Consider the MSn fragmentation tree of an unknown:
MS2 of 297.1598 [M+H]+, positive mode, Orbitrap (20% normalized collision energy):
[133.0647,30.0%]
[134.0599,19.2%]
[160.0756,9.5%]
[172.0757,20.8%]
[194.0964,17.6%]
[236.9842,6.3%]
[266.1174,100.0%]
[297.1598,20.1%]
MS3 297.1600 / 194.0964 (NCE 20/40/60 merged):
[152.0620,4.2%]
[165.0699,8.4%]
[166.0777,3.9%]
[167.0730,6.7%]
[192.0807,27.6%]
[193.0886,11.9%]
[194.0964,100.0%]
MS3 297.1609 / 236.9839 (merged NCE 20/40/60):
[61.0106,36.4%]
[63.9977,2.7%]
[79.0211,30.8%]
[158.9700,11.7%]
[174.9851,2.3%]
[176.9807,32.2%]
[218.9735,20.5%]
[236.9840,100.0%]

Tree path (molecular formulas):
C18H21N2O2+, minus C4H9NO2 gives C14H12N+
{"formula": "C18H20N2O2", "smiles": "CNCc1cccc(NC(=O)C2COc3ccccc3C2)c1"}
